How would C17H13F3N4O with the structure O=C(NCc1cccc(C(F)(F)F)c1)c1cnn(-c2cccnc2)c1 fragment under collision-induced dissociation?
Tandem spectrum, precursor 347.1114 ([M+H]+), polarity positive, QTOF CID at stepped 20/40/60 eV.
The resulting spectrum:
#peak_mz I Ion
79.0423 0.04
105.0453 0.03
117.0453 0.02
121.0406 0.04
144.0565 0.04
145.0403 0.19
159.0427 0.04 C8H6F3+
172.0515 0.25 C9H6N3O+
284.1001 0.07
327.1060 0.03 C17H13F2N4O+
347.1128 1.00 C17H14F3N4O+
CCS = 192.6
